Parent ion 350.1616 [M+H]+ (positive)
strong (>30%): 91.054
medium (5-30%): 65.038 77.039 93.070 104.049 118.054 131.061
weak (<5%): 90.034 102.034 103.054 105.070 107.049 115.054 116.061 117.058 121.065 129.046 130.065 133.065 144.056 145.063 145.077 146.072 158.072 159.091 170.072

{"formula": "C19H19N5O2", "smiles": "Cc1ccc(OCC(=O)Nc2ccccc2-c2nnnn2C2CC2)cc1", "instrument": "Bruker timsTOF Pro 2", "collision_energy": "60 eV", "ccs": "180.9"}
